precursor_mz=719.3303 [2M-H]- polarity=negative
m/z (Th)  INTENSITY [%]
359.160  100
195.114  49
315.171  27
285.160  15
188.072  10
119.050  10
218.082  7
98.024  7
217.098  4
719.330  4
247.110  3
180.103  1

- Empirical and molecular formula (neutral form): C19H24N2O5
- Which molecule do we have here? 5-{[(1-cyclopentyl-5-oxopyrrolidin-3-yl)formamido]methyl}-2-methoxybenzoic acid
- Putative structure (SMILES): COc1ccc(CNC(=O)C2CC(=O)N(C3CCCC3)C2)cc1C(=O)O
- Instrument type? Bruker timsTOF Pro 2
- Collision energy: 20/40/60 eV combined
- Collision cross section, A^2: 262.4
